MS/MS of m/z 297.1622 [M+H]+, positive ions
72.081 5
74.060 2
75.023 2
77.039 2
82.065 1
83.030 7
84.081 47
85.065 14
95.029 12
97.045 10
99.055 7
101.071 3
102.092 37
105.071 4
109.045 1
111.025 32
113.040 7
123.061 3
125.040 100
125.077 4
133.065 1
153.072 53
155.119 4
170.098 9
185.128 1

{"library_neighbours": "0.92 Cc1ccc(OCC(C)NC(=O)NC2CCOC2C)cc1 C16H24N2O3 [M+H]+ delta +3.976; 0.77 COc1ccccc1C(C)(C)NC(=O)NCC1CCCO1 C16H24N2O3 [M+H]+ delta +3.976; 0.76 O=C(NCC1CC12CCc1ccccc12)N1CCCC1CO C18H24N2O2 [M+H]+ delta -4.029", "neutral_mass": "296.1536", "candidate_formulas": "C13H26FO4P (-1.2 ppm), C17H25ClO2 (+2.1 ppm), C15H21FN2O3 (+4.4 ppm), C8H24N8S2 (-5.4 ppm); 25 CHNOPSFCl formulas within 10 ppm", "formula": "C15H21FN2O3", "precursor_ion": "C15H22FN2O3+", "rdbe": "6", "name": "1-[1-(4-fluorophenoxy)propan-2-yl]-3-(2-methyloxolan-3-yl)urea", "smiles": "O1CCC(NC(=O)NC(C)COc2ccc(F)cc2)C1C", "instrument": "Bruker timsTOF Pro 2", "collision_energy": "40 eV"}
